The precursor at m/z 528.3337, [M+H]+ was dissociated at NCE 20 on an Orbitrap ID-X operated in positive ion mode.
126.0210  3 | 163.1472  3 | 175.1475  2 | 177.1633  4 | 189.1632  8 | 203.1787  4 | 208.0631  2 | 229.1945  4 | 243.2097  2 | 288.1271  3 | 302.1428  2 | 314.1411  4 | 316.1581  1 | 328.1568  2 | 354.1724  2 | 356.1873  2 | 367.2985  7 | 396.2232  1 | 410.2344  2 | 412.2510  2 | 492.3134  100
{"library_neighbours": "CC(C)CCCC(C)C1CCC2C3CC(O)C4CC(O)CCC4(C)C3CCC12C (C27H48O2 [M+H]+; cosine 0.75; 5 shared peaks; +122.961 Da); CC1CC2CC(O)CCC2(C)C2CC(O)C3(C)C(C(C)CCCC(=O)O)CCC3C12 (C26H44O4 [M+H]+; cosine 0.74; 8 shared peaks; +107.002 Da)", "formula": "C28H49NO6S", "fragments": "492.3134 C28H46NO4S+; 367.2985 C26H39O+; 229.1945 C17H25+; 189.1632 C14H21+; 177.1633 C13H21+", "neutral_losses": "H4O2 (two waters) to 492.3134", "groups": "amide; alcohol; sulfonic acid; steroid-type tetracycle", "name": "Tauro-Obeticholic acid", "smiles": "CCC1C(O)C2C3CCC(C(C)CCC(=O)NCCS(=O)(=O)O)C3(C)CCC2C2(C)CCC(O)CC12"}
